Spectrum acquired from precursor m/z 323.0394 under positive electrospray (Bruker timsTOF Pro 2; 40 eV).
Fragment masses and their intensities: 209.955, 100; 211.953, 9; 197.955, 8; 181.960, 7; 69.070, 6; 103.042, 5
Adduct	[M+H]+
Neutral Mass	322.0317
Precursor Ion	C14H16BrN2O2+
Fragments	209.955 C8H5BrNO+; 197.955 C7H5BrNO+; 181.960 C7H5BrN+; 103.042 C7H5N+; 69.070 C5H9+
Formula	C14H15BrN2O2
Rdbe	8
Smiles	CC(C(=O)NCc1nc2cc(Br)ccc2o1)C1CC1
Name	N-[(5-bromo-1,3-benzoxazol-2-yl)methyl]-2-cyclopropylpropanamide
